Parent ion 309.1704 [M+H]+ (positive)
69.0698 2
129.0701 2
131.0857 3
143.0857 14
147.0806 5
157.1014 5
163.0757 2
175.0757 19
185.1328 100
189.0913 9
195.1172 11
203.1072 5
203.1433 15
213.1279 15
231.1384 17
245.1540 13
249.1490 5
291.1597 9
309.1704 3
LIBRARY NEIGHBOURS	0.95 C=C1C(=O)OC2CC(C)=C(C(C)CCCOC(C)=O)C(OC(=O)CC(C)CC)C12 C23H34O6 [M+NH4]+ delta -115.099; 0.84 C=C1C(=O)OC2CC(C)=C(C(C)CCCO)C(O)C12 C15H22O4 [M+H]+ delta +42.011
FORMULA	C17H24O5
PRECURSOR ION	C17H25O5+
FRAGMENTS	245.1540 C16H21O2+; 231.1384 C15H19O2+; 213.1279 C15H17O+; 203.1433 C14H19O+; 195.1172 C15H15+; 185.1328 C14H17+; 175.0757 C11H11O2+; 143.0857 C11H11+
NP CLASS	Terpenoids; Sesquiterpenoids; Germacrane sesquiterpenoids
GROUPS	ester; lactone; alcohol
SMILES	C=C1C(=O)OC2CC(C)=C(C(C)CCCOC(C)=O)C(O)C12
NAME	Inulicin
MAIN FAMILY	Asteraceae
INSTRUMENT	Orbitrap ID-X
COLLISION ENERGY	NCE 15%
